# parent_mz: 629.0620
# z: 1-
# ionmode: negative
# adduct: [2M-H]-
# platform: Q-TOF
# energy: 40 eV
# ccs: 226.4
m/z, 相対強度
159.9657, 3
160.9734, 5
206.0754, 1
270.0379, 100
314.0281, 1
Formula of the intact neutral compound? C11H13N3O4S2. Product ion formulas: 270.0379 C10H12N3O2S2-; 160.9734 C5H5O2S2-. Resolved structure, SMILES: Cc1sc(C(=O)O)cc1S(=O)(=O)N(C)c1cnn(C)c1. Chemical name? 5-methyl-4-[methyl(1-methyl-1H-pyrazol-4-yl)sulfamoyl]thiophene-2-carboxylic acid.
